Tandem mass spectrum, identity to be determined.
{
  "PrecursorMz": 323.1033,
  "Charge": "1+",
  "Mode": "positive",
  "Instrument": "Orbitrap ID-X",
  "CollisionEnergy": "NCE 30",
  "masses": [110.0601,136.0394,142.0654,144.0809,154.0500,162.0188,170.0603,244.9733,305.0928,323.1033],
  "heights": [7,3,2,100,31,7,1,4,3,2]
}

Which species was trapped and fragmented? [M+H]+. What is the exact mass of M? 322.0954. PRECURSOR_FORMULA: C18H15N2O4+. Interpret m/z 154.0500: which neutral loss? C11H7NO. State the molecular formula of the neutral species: C18H14N2O4. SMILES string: O=C(Nc1cc(O)cc(C(=O)O)c1)Nc1ccc2ccccc2c1. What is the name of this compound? FzM1.8.
